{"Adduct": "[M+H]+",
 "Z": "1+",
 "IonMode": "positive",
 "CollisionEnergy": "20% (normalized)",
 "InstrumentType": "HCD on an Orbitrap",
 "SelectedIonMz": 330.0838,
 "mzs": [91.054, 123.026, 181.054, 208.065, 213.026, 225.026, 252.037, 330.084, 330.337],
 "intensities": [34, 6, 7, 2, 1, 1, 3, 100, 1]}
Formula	C15H15N5S2
Smiles	CSc1nc(C)cc(-n2cnc(SCc3ccccc3)n2)n1
